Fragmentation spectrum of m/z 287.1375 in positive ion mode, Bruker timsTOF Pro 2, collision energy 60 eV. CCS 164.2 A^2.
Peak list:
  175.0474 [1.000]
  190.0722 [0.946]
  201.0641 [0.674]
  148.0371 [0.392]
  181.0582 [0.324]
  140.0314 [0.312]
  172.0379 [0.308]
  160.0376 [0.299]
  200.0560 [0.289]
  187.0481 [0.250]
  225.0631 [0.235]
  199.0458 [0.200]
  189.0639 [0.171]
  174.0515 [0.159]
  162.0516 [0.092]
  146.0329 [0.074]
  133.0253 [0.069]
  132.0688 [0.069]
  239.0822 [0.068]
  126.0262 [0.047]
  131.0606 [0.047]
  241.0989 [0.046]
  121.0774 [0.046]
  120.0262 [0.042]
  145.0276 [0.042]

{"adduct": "[M+H]+", "formula": "C14H17F3N2O", "smiles": "CN(C)c1ccc(C(F)(F)F)cc1NC(=O)C1CCC1", "name": "N-[2-(dimethylamino)-5-(trifluoromethyl)phenyl]cyclobutanecarboxamide"}
